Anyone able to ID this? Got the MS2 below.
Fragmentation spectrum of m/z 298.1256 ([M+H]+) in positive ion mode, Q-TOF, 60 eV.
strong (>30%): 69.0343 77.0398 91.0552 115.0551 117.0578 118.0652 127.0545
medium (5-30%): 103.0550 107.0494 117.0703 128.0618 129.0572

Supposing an [M+H]+ ion, M works out to 298.1256 - 1.0073 = 297.1183 Da.
Elemental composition C15H17F2NO3 (+2.3 ppm, RDBE 7), picked from 29 formulas within 10 ppm.
Formulas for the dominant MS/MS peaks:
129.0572 C9H7N+, loss of C6H11F2O3
128.0618 C10H8+, loss of C5H10F2NO3
127.0545 C10H7+, loss of C5H11F2NO3
118.0652 C8H8N+, loss of C7H10F2O3
117.0703 C9H9+, loss of C6H9F2NO3
117.0578 C8H7N+, loss of C7H11F2O3
69.0343 C4H5O+, loss of C11H13F2NO2
These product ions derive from O1CCN(C(=O)C2CC2)CC1c1cccc(OC(F)F)c1, molecular formula C15H17F2NO3.
